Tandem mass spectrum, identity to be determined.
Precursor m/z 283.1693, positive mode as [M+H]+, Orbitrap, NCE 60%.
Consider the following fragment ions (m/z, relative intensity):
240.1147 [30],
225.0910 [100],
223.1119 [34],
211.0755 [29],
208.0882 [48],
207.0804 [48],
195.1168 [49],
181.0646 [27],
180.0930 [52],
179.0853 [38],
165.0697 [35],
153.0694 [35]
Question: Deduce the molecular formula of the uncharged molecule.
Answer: C19H22O2
Question: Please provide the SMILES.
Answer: CC(C)C1=Cc2ccc3c(c2C(=O)C1=O)CCCC3(C)C
Question: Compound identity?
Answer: Miltirone
Question: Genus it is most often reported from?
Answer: Salvia
